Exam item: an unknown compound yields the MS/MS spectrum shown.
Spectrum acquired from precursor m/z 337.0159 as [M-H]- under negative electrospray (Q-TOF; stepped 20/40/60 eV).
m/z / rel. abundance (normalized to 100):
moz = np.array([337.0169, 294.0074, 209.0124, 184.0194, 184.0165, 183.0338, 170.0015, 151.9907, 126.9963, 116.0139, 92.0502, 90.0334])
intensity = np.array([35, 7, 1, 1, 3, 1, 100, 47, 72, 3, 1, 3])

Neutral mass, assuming [M-H]-: 337.0159 + 1.0073 = 338.0232 Da.
Elemental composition C15H12Cl2N2O3 (+2.0 ppm, RDBE 10), picked from 135 formulas within 10 ppm.
What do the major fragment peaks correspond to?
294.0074 C14H10Cl2NO2-, loss of isocyanic acid (CHNO)
170.0015 C7H5ClNO2-, loss of C8H6ClNO
151.9907 C7H3ClNO-, loss of C8H8ClNO2
126.9963 C6H4ClO-, loss of C9H7ClN2O2
Fragment-to-structure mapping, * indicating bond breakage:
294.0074 *CNC(=O)c1c(Cl)cccc1Oc1ccccc1Cl
170.0015 *NC(=O)c1c(Cl)cccc1O*
151.9907 *NC(=O)c1c(*)cccc1Cl
126.9963 *Oc1ccccc1Cl
The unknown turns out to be 2-{[2-chloro-6-(2-chlorophenoxy)phenyl]formamido}acetamide; its formula is C15H12Cl2N2O3 and its SMILES is C(=O)(NCC(N)=O)c1c(Cl)cccc1Oc1ccccc1Cl.
